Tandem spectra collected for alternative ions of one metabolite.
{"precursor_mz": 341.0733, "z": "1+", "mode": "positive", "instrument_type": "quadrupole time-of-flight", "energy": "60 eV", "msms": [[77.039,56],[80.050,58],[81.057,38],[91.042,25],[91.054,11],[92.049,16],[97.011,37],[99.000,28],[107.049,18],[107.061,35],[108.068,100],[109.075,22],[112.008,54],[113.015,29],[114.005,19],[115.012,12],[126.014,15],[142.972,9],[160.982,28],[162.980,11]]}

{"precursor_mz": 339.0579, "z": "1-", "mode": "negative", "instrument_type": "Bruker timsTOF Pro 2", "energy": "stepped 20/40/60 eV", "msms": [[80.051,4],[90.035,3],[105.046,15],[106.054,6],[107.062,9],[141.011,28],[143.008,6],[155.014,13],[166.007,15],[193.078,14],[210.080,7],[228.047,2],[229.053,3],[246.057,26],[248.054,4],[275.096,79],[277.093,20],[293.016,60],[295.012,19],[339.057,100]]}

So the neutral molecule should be 340.0660 from 341.0733 as [M+H]+; 340.0652 from 339.0579 as [M-H]-.
- Formula: C15H17ClN2O3S
- Key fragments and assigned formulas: from the [M-H]- precursor, 293.016 C13H10ClN2O2S-; 246.057 C13H12NO2S-; 141.011 C7H6ClO-; 107.062 C6H7N2-; 105.046 C6H5N2-
- Write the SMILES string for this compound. CCOc1cc(C)c(Cl)cc1S(=O)(=O)Nc1ncccc1C
